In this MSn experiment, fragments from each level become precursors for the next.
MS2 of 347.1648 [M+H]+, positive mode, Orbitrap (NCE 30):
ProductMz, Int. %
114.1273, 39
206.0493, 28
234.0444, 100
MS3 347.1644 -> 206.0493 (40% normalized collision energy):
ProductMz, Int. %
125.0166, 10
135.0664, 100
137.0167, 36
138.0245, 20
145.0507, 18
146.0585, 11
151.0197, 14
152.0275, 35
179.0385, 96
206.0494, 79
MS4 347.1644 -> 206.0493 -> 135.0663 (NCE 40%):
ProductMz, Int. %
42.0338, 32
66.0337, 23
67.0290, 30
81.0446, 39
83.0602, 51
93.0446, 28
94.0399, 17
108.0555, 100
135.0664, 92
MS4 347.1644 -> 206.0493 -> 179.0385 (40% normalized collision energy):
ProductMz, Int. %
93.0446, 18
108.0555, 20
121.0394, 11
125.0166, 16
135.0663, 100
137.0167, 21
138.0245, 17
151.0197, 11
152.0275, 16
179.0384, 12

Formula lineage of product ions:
C16H23N6OS+ -(C8H15NO)-> C8H8N5S+ -(CHN)-> C7H7N4S+
1. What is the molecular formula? C16H22N6OS
2. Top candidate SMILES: CN(C1CCCCC1)C(c1cnn(C)c1)c1sc2ncnn2c1O
